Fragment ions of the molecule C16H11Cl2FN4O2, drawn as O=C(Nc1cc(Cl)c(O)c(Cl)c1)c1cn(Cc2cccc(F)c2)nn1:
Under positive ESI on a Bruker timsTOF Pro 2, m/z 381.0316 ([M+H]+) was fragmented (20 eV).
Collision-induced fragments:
204.0573 100
109.0451 75
138.0723 21
381.0344 11
148.0560 10
318.0582 10
187.9650 6
176.0504 6
177.0534 5
282.0780 4
136.0549 4
CCS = 185.5
